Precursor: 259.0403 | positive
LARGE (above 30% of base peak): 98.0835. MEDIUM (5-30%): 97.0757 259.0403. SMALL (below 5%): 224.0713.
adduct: [M+H]+
formula: C11H12Cl2N2O
fragments: 98.0835 C5H10N2+, 97.0757 C5H9N2+
class: Halobenzenes
smiles: CC(Oc1c(Cl)cccc1Cl)C1=NCCN1
name: Lofexidine
instrument: Orbitrap ID-X
collision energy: 20% (normalized)
